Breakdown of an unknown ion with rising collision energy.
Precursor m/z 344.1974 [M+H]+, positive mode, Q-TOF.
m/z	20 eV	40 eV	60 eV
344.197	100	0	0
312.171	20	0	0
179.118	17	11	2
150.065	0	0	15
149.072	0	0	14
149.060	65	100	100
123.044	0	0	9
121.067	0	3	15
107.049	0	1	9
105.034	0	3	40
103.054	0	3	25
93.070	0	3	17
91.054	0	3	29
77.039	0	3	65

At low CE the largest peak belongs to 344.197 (C19H26N3O3+); by high CE, 149.060 (C9H9O2+) is largest.
Fragments: 312.171 C18H22N3O2+; 179.118 C10H15N2O+; 149.072 C8H9N2O+; 149.060 C9H9O2+; 121.067 C8H9O+; 105.034 C7H5O+; 103.054 C8H7+; 93.070 C7H9+
Formula: C19H25N3O3
Name: 4-{1-[(2,3-dihydro-1,4-benzodioxin-5-yl)methyl]pyrrolidin-2-yl}-5-methoxy-1,3-dimethyl-1H-pyrazole
Smiles: COc1c(C2CCCN2Cc2cccc3c2OCCO3)c(C)nn1C
